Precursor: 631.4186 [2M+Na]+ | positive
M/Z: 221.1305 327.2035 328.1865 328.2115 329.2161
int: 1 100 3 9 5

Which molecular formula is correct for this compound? C18H28N2O2
In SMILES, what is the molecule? COc1cccc(CN(C)CC(=O)NC2CCCCC2C)c1
Instrument: Bruker timsTOF Pro 2
Collision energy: 40 eV
CCS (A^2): 253.2
